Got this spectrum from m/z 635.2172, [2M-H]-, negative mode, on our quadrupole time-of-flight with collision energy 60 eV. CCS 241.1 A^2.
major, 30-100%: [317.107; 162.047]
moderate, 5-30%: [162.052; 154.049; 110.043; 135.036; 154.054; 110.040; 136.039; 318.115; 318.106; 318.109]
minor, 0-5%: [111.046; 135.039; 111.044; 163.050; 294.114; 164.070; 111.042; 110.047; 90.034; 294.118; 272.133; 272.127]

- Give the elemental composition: C15H15FN4O3
- Which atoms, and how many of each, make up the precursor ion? C30H29F2N8O6-
- Which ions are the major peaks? 162.047 C8H5FN3-
- Which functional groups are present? carboxylic acid, amide, benzene ring, aryl fluoride
- Please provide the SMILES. O=C(NC1CCC(C(=O)O)C1)c1cnn(-c2ccc(F)cc2)n1
